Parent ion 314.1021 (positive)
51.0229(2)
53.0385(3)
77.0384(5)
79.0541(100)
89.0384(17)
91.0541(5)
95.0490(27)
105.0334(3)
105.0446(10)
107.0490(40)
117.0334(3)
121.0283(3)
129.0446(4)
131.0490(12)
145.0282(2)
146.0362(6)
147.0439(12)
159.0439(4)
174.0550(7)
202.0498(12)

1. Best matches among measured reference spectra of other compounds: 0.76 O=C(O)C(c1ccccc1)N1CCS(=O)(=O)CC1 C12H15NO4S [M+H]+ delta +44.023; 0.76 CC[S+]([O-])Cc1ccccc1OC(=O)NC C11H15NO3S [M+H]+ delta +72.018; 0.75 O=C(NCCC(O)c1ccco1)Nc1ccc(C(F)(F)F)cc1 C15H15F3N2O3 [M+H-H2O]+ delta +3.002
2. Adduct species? [M+H]+
3. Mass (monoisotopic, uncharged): 313.0950
4. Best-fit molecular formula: C17H15NO5
5. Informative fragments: 77.0384 = phenyl
6. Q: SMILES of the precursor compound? O=C(NCCC(O)c1ccco1)c1cc(=O)c2ccccc2o1
7. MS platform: Orbitrap ID-X
8. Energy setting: 60% (normalized)
